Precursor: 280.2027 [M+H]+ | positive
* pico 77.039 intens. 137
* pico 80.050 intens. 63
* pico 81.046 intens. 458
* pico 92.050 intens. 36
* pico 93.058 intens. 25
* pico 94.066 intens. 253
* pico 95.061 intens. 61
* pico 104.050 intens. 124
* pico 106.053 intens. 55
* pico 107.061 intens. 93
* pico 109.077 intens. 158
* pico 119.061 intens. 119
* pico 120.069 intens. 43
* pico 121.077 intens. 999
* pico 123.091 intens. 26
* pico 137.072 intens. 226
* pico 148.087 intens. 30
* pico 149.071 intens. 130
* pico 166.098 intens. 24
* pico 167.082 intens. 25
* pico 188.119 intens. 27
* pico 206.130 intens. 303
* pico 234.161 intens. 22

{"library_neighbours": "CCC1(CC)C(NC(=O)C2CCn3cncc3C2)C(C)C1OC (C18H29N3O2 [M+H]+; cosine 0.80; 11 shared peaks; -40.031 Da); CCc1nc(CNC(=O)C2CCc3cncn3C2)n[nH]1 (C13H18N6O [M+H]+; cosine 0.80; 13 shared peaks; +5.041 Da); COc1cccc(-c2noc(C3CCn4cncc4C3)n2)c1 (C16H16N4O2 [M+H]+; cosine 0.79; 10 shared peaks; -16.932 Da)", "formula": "C15H25N3O2", "smiles": "CC(C)(C)C(CO)CNC(=O)C1CCc2cncn2C1", "name": "N-(2-tert-butyl-3-hydroxypropyl)-5H,6H,7H,8H-imidazo[1,5-a]pyridine-6-carboxamide", "instrument": "Bruker timsTOF Pro 2", "collision_energy": "60 eV", "ccs": "174.3"}
